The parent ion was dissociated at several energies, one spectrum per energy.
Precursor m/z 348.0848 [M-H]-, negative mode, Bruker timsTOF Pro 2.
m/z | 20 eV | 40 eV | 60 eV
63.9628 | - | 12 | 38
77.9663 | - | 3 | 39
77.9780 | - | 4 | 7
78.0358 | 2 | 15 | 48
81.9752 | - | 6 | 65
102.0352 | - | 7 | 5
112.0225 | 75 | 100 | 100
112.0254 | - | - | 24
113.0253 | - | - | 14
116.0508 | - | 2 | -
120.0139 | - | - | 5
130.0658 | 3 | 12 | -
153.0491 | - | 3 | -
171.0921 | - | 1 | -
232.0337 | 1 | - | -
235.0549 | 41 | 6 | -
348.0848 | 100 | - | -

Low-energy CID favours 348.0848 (C16H18N3O2S2-), whereas high-energy CID favours 112.0225 (C5H6NS-).
Question: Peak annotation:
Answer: 235.0549 C11H11N2O2S-, 112.0225 C5H6NS-, 77.9663 NO2S-, 63.9628 O2S-
Question: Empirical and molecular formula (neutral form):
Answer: C16H19N3O2S2
Question: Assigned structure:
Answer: Cc1nc(C(C)(C)NS(=O)(=O)Cc2cccc(C#N)c2)sc1C
